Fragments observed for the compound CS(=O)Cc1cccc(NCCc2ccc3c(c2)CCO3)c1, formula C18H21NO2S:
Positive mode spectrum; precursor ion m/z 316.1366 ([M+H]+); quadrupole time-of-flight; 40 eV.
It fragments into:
mz_array <- c(91.055, 107.050, 115.055, 117.070, 119.086, 120.082, 128.062, 129.070, 132.058, 145.065, 147.081)
intensity_array <- c(83, 40, 29, 151, 75, 57, 21, 21, 30, 95, 999)
CCS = 175.8
